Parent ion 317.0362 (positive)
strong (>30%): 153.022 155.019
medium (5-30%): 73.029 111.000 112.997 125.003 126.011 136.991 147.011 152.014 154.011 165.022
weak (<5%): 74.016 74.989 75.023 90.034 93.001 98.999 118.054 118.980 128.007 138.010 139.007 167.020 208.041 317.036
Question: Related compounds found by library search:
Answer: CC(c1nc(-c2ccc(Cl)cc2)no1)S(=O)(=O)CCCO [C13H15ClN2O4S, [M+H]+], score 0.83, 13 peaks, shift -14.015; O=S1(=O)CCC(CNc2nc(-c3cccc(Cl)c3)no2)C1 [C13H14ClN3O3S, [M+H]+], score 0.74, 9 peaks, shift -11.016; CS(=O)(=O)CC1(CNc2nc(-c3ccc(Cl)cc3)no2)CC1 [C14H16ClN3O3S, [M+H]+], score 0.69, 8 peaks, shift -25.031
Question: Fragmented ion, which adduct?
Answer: [M+H]+
Question: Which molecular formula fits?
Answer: C12H13ClN2O4S
Question: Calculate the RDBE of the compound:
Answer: 7
Question: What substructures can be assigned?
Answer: sulfone; alcohol; benzene ring; aryl chloride
Question: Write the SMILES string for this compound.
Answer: CC(c1nc(-c2ccc(Cl)cc2)no1)S(=O)(=O)CCO
Question: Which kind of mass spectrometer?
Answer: Bruker timsTOF Pro 2
Question: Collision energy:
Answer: stepped 20/40/60 eV
Question: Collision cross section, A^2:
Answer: 167.9
